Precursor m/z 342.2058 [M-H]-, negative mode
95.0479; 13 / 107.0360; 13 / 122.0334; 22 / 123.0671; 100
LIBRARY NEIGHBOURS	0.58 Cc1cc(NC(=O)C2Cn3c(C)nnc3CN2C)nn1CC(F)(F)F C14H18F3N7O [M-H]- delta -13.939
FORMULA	C17H25N7O
PRECURSOR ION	C17H24N7O-
RDBE	9
SMILES	Cc1c(NC(=O)C2Cn3c(C)nnc3CN2C)cnn1C1CCCC1
INSTRUMENT	Bruker timsTOF Pro 2
COLLISION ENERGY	40 eV
CCS	215.3
